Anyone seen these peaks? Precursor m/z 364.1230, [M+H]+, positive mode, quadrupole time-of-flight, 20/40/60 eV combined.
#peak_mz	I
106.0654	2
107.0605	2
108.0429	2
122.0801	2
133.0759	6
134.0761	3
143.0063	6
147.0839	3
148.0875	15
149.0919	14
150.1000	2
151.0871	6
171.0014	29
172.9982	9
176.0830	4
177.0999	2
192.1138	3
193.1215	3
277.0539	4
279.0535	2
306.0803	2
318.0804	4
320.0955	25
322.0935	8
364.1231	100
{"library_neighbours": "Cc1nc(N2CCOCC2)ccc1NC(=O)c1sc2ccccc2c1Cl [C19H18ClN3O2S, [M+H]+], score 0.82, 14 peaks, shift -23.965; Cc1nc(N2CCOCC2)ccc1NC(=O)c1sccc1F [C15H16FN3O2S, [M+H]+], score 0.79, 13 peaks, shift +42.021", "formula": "C18H19ClFN3O2", "precursor_ion": "C18H20ClFN3O2+", "neutral_losses": "C4H9NO (morpholine) to 277.0539", "rdbe": "10", "groups": "amide; benzene ring; pyridine; morpholine; aryl fluoride; aryl chloride", "smiles": "Cc1ccc(C(=O)Nc2ccc(N3CCOCC3)nc2C)c(F)c1Cl"}
